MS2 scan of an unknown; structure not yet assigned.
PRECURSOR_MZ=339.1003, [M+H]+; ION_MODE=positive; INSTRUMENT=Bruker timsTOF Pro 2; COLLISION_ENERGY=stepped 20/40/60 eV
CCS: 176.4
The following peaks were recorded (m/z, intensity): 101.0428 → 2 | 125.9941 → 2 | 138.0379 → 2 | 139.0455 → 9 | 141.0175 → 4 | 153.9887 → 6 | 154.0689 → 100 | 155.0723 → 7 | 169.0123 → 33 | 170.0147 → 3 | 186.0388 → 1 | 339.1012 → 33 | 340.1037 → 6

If [M+H]+ is correct, the neutral compound is 339.1003 - 1.0073 = 338.0930 Da.
Taking C16H19FN2OS2 from the 91 candidates at 10 ppm (+2.2 ppm error, RDBE 8).
Can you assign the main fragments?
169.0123 C8H6FOS+, loss of C8H14N2S
154.0689 C8H12NS+, loss of C8H8FNOS
153.9887 C7H3FOS+, loss of C9H17N2S
141.0175 C7H6FS+, loss of C9H14N2OS
139.0455 C7H9NS+, loss of C9H11FNOS
These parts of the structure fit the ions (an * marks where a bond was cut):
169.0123 *C(=O)c1c(F)cccc1SC
154.0689 *CCc1nc(CC)c(C)s1
153.9887 *Sc1cccc(F)c1C(*)=O
141.0175 *c1c(F)cccc1SC
Conclusion: N-[2-(4-ethyl-5-methyl-1,3-thiazol-2-yl)ethyl]-2-fluoro-6-(methylsulfanyl)benzamide, C16H19FN2OS2, c1(CC)nc(CCNC(=O)c2c(F)cccc2SC)sc1C.
